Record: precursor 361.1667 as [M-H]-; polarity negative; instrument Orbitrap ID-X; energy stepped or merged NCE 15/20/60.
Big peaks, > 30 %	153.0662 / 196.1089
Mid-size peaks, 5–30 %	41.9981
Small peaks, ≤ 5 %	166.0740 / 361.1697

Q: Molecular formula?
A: C18H23FN4O3
Q: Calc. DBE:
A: 9
Q: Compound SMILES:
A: N1(C(=O)Nc2ccc(CC)c(F)c2)CCC2(C1)NC(=O)N(C(C)C)C2=O
